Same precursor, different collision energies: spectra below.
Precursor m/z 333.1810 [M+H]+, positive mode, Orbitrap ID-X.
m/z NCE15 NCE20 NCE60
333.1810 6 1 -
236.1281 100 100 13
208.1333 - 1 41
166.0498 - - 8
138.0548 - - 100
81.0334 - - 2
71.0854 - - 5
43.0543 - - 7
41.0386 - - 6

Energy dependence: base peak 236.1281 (C13H18NO3+) at low CE -> 138.0548 (C7H8NO2+) at high CE.
formula	C18H24N2O4
smiles	Cc1c(OCC(=O)NCc2ccco2)c(=O)ccn1CCC(C)C
